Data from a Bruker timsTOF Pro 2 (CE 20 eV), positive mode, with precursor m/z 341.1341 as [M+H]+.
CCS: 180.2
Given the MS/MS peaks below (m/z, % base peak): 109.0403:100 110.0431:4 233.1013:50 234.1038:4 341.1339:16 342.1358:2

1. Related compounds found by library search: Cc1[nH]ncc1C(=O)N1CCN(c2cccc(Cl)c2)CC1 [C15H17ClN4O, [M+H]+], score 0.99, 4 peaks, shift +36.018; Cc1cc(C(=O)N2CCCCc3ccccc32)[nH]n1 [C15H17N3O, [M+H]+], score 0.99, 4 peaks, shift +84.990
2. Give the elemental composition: C14H15F3N6O
3. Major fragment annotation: 233.1013 C9H12F3N4+; 109.0403 C5H5N2O+
4. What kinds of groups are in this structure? amide; piperazine; pyrazole; pyrimidine; trifluoromethyl
5. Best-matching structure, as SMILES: Cc1[nH]ncc1C(=O)N1CCN(c2nccc(C(F)(F)F)n2)CC1
6. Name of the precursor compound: 2-[4-(5-methyl-1H-pyrazole-4-carbonyl)piperazin-1-yl]-4-(trifluoromethyl)pyrimidine
